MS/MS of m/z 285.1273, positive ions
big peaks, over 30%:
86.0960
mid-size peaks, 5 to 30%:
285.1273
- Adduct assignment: [M+H]+
- Which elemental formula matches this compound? C13H20N2O3S
- Annotated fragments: 86.0960 C5H12N+
- Chemical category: Thiophenes / Thiophene carboxylic acids and derivatives
- Give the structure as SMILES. C(C)CNC(C)C(=O)Nc1c(C)csc1C(=O)OC
- Compound: Articaine
- Instrument: Orbitrap ID-X
- Energy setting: NCE 15%
